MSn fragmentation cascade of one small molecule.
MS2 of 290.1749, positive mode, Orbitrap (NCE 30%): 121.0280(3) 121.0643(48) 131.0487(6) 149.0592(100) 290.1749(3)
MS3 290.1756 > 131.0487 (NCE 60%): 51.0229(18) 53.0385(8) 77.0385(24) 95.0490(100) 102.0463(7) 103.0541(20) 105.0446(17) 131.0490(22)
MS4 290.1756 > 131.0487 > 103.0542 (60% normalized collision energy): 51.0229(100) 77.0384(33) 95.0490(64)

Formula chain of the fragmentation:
C17H24NO3+ -(C8H17NO2)-> C9H7O+ -(CO)-> C8H7+
Q: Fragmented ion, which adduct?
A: [M+H]+
Q: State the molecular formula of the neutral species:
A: C17H23NO3
Q: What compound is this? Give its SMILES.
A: CCOc1ccccc1C(=O)N1CCOC2CCCCC21
